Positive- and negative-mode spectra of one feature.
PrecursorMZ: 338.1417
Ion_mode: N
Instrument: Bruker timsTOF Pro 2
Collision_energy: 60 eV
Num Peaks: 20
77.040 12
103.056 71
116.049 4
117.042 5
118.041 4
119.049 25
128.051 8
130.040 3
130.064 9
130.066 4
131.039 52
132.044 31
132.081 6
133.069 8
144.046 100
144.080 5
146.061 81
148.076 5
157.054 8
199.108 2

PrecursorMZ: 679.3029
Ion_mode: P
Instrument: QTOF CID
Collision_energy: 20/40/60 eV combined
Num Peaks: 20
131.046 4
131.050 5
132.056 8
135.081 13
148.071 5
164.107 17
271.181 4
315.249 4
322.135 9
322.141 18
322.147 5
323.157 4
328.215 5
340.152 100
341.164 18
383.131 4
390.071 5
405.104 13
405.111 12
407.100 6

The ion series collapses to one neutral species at 339.1490 from 338.1417 as [M-H]-; 339.1478 from 679.3029 as [2M+H]+.
From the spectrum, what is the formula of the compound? C20H21NO4
Annotated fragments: from the [2M+H]+ precursor, 340.152 C20H22NO4+; 164.107 C10H14NO+; 135.081 C9H11O+; 132.056 C9H8O+; 131.050 C9H7O+
Identify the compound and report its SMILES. COc1ccc2c(c1)CN(C(=O)CCc1ccc(C(=O)O)cc1)CC2
Name: 4-[3-(7-methoxy-1,2,3,4-tetrahydroisoquinolin-2-yl)-3-oxopropyl]benzoic acid
